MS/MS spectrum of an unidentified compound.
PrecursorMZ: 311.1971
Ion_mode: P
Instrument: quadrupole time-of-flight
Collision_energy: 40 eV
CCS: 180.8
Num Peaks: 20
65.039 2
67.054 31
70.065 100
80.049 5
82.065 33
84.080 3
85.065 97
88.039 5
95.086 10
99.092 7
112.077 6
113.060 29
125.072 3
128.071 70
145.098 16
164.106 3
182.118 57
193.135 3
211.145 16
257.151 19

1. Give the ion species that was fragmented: [M+H]+
2. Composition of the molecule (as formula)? C16H26N2O4
3. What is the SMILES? O=C(O)CN(CC1CC1)C1CC(NC(=O)C2CCCOC2)C1
4. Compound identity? 2-[(cyclopropylmethyl)[3-(oxane-3-amido)cyclobutyl]amino]acetic acid
